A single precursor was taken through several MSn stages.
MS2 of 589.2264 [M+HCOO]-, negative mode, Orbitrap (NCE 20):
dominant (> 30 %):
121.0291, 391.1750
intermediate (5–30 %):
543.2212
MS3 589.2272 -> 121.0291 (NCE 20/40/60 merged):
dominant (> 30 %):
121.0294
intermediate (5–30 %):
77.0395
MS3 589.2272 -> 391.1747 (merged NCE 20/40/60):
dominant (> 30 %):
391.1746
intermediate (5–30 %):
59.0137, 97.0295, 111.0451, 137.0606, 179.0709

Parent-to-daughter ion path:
C30H37O12- -(C23H32O10)-> C7H5O2-
C30H37O12- -(C9H10O5)-> C21H27O7-
1. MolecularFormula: C29H36O10
2. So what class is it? Diterpenoids
3. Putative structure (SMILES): c1cccc(C(=O)OC2C3C4(OC(C)=O)COC4CC(O)C3(C)C(=O)C(O)C3=C(C)C(O)CC2(O)C3(C)C)c1
4. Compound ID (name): 10-Deacetylbaccatin III
5. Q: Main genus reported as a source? Taxus
